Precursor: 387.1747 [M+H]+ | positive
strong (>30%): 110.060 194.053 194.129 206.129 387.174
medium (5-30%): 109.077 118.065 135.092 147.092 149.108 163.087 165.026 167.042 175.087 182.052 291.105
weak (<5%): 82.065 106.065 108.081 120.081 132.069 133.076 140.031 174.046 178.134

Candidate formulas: C19H20F2N6O (+2.0 ppm), C17H32ClFO4S (-5.1 ppm), C26H26OS (-7.8 ppm), C19H25F3N2OS (+8.9 ppm), C11H21F3N8O4 (+9.4 ppm); 99 CHNOPSFCl formulas within 10 ppm
Identify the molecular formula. C19H20F2N6O
Annotate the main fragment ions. 206.129 C11H16N3O+, 194.129 C10H16N3O+, 194.053 C9H6F2N3+, 135.092 C8H11N2+, 110.060 C6H8NO+
Structure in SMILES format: Cc1c(C2C(CNc3ncnc4cc(F)c(F)cc34)CC(=O)N2C)cnn1C
MS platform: Bruker timsTOF Pro 2
CE: stepped 20/40/60 eV
CCS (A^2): 188.9
